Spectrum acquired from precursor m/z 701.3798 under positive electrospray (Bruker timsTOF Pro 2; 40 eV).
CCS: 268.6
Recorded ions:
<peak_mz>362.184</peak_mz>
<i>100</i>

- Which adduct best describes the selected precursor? [2M+Na]+
- If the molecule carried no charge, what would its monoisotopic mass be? 339.1947
- Write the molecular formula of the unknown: C20H25N3O2
- Give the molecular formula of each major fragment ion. 362.184 C20H25N3NaO2+
